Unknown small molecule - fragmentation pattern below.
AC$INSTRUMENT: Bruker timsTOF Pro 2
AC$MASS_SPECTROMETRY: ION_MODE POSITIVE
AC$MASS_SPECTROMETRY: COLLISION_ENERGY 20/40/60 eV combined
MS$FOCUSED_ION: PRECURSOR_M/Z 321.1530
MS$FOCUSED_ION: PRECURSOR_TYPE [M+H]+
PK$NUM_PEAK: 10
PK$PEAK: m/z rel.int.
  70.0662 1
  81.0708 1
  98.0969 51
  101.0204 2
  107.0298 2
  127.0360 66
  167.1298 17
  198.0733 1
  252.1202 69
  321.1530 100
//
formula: C16H18F2N4O
name: 2-(2,6-difluorophenyl)-1-{3-[(1H-1,2,4-triazol-1-yl)methyl]piperidin-1-yl}ethan-1-one
smiles: O=C(Cc1c(F)cccc1F)N1CCCC(Cn2cncn2)C1
